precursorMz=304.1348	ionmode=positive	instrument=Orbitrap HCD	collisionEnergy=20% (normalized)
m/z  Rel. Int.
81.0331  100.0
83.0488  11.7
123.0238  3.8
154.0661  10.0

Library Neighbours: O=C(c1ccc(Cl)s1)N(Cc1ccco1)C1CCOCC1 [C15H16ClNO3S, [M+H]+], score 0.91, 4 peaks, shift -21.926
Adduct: [M+H]+
Formula: C17H18FNO3
Precursor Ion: C17H19FNO3+
Fragments: 154.0661 C8H9FNO+, 123.0238 C7H4FO+, 83.0488 C5H7O+, 81.0331 C5H5O+
Smiles: c1(F)ccccc1C(=O)N(Cc1ccco1)C1CCOCC1
